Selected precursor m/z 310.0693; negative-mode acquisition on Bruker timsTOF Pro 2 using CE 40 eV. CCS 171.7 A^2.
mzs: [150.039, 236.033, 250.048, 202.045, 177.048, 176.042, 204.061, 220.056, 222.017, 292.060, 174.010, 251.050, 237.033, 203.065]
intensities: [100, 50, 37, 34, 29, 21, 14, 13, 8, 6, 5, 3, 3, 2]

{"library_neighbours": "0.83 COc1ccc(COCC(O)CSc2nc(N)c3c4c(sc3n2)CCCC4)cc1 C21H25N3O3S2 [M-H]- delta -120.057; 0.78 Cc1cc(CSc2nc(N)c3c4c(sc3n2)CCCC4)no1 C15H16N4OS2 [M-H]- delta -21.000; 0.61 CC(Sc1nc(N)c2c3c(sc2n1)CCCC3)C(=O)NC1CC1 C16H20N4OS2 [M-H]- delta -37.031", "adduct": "[M-H]-", "neutral_mass": "311.0762", "formula": "C13H17N3O2S2", "precursor_ion": "C13H16N3O2S2-", "fragments": "292.060 C13H14N3OS2-; 250.048 C11H12N3S2-; 236.033 C10H10N3S2-; 222.017 C9H8N3S2-; 204.061 C10H10N3S-; 202.045 C10H8N3S-; 176.042 C9H8N2S-", "groups": "alcohol; thioether; thiophene; pyrimidine", "name": "3-({3-amino-8-thia-4,6-diazatricyclo[7.4.0.0,2,7]trideca-1(9),2,4,6-tetraen-5-yl}sulfanyl)propane-1,2-diol", "smiles": "c12c(sc3nc(SCC(O)CO)nc(N)c13)CCCC2"}
